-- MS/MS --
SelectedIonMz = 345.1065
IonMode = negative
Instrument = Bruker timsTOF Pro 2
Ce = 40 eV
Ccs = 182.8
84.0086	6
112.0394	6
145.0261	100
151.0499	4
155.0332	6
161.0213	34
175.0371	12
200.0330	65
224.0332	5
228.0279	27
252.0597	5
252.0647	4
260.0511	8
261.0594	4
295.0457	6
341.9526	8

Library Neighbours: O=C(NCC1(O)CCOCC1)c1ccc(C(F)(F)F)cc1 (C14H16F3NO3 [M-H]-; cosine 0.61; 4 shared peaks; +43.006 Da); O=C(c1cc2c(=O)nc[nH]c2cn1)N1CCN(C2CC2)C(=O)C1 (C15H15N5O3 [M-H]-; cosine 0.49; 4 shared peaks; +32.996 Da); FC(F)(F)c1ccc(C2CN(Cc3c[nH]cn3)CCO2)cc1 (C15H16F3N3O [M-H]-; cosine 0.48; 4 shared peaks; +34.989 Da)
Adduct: [M-H]-
Formula: C15H17F3N2O4
Fragments: 295.0457 C14H8F3NO3-, 228.0279 C10H5F3NO2-, 200.0330 C9H5F3NO-, 175.0371 C8H6F3O-, 112.0394 C5H6NO2-
Smiles: O=C(c1ccc(C(F)(F)F)cc1OC)N1CC(O)C(CC(N)=O)C1
Name: rac-2-[(3R,4S)-4-hydroxy-1-[2-methoxy-4-(trifluoromethyl)benzoyl]pyrrolidin-3-yl]acetamide
